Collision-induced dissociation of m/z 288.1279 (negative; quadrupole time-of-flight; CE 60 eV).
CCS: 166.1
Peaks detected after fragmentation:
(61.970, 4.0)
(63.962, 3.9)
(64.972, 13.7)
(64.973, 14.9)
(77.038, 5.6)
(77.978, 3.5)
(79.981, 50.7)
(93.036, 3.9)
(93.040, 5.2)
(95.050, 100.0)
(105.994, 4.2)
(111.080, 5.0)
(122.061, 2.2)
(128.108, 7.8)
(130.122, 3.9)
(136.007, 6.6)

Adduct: [M-H]-
Formula: C13H23NO4S
Smiles: Cc1cc(S(=O)(=O)NC(CCO)C(C)(C)C)c(C)o1
